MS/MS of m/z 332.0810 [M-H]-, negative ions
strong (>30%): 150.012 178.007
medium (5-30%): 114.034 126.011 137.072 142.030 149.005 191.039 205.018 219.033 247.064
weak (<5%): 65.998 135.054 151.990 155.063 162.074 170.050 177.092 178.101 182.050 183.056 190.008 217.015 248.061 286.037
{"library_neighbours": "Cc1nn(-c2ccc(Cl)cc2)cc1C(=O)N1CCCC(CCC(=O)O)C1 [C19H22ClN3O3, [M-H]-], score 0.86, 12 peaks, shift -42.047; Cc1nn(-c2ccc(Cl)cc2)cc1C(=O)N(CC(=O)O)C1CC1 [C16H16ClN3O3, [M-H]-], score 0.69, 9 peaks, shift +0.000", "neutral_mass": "333.0880", "formula": "C16H16ClN3O3", "smiles": "Cc1nn(-c2ccc(Cl)cc2)cc1C(=O)N1CCCC1C(=O)O", "instrument": "Bruker timsTOF Pro 2", "collision_energy": "60 eV", "ccs": "180.4"}
